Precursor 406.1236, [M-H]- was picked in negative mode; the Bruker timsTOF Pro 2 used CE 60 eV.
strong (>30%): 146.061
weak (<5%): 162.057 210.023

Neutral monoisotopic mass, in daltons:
407.1304
What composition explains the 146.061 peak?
C9H8NO-
Suggest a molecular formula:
C22H21N3O3S
Groups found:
lactam, aniline nitrogen, sulfonamide, benzene ring
Suggested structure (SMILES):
Cc1ccc(Nc2ccccc2NS(=O)(=O)c2ccc3c(c2)CCC(=O)N3)cc1
